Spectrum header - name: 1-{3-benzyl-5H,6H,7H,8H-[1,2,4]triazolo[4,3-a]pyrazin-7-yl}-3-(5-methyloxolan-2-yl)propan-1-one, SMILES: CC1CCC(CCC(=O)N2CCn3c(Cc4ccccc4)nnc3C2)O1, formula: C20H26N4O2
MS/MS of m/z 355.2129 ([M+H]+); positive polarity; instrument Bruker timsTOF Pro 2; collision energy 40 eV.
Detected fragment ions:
m/z 355.2134; 66 C20H27N4O2+ / 337.2037; 192 C20H25N4O+ / 241.1090; 39 C13H13N4O+ / 215.1299; 999 C12H15N4+ / 213.1143; 61 C12H13N4+ / 172.0877; 245 C10H10N3+ / 160.0873; 32 C9H10N3+ / 123.0813; 52 C8H11O+ / 95.0866; 98 C7H11+ / 91.0554; 24 C7H7+ / 85.0296; 32 C4H5O2+ / 81.0711; 68 C6H9+.
